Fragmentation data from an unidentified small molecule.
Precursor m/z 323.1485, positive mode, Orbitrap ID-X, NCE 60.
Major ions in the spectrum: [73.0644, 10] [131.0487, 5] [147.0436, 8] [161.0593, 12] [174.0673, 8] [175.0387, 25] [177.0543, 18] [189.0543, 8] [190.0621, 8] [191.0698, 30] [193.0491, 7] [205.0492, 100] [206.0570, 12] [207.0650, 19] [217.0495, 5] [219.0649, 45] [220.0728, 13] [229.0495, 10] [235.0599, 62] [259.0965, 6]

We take [M+H]+, so the intact neutral weighs 323.1485 - 1.0073 = 322.1412 Da.
Q: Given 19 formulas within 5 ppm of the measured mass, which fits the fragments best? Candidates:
C15H24F2O3S -0.6 ppm, 75%
C17H22O6 -1.3 ppm, 95%
C11H23N4O5P +1.9 ppm, 43%
C10H22N6O4S -3.4 ppm, 79%
C10H19FN6O5 +3.5 ppm, 79%
Fragment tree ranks C17H22O6 first (-1.3 ppm, RDBE 7).
Fragment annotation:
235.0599 C12H11O5+, loss of C5H12O
219.0649 C12H11O4+, loss of C5H12O2
207.0650 C11H11O4+, loss of C6H12O2
205.0492 C11H9O4+, loss of C6H14O2
191.0698 C11H11O3+, loss of C6H12O3
177.0543 C10H9O3+, loss of C7H14O3
175.0387 C10H7O3+, loss of C7H16O3
Bond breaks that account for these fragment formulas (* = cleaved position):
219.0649 *Cc1c(OC)cc2oc(=O)ccc2c1OC
207.0650 *c1c(OC)cc2oc(=O)ccc2c1OC
205.0492 *c1c(OC)cc2oc(=O)ccc2c1OC
Thus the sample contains 6-[(2S)-2-hydroxy-3-methoxy-3-methylbutyl]-5,7-dimethoxychromen-2-one (C17H22O6), drawn as COc1cc2oc(=O)ccc2c(OC)c1CC(O)C(C)(C)OC.
Note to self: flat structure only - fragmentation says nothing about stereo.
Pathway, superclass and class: Shikimates and Phenylpropanoids > Coumarins > Simple coumarins
